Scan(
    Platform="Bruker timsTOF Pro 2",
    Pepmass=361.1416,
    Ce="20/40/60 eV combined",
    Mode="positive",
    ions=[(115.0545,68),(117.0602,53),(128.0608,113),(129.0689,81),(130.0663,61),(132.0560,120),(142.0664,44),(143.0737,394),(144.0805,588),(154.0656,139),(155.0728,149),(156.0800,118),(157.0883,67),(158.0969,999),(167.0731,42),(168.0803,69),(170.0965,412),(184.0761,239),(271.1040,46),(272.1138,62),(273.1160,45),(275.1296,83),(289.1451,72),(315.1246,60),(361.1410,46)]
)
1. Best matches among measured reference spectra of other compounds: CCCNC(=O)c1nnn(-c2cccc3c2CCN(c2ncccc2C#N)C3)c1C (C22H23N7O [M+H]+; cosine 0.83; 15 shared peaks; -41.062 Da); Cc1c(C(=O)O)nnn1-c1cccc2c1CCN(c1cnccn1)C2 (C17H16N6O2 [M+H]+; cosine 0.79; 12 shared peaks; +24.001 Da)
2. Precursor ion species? [M+H]+
3. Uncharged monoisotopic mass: 360.1335
4. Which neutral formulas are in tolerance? C19H16N6O2 (+2.4 ppm), C12H26Cl2N4O4 (+3.4 ppm), C15H30ClFO2S2 (-4.6 ppm), C18H20N2O6 (+6.1 ppm), C14H24F4N2S2 (+7.3 ppm); 93 CHNOPSFCl formulas within 10 ppm
5. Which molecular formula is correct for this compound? C19H16N6O2
6. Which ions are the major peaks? 275.1296 C17H15N4+, 132.0560 C7H6N3+, 115.0545 C9H7+
7. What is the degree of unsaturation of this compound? 15
8. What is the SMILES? Cc1c(C(=O)O)nnn1-c1cccc2c1CCN(c1ncccc1C#N)C2
